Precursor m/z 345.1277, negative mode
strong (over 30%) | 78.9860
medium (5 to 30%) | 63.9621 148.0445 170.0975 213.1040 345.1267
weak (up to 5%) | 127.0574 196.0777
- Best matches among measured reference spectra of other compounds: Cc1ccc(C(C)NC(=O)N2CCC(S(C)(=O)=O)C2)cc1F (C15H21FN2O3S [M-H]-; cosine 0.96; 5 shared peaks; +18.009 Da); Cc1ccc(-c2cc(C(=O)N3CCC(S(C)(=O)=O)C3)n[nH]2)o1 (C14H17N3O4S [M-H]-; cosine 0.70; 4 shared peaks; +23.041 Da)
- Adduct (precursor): [M-H]-
- Computed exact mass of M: 346.1351
- Possible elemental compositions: C18H22N2O3S (-0.4 ppm), C10H18F4N6O3 (-7.7 ppm), C12H22ClF3N4O2 (-9.7 ppm); 78 CHNOPSFCl formulas within 10 ppm
- Which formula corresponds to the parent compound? C18H22N2O3S
- What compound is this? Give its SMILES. CC(NC(=O)N1CCC(S(C)(=O)=O)C1)c1ccc2ccccc2c1
- Which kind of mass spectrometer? Bruker timsTOF Pro 2
- Which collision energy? stepped 20/40/60 eV
- Collision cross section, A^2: 185.0
